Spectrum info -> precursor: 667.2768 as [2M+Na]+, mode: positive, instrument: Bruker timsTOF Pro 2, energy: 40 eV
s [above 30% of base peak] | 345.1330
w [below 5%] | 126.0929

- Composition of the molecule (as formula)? C18H18N4O2
- Fragmentation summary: 345.1330 C18H18N4NaO2+
- Structural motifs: lactam; benzene ring; pyridine
- Assigned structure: CCC(c1nc(-c2nccc3ccccc23)no1)N1CCCC1=O
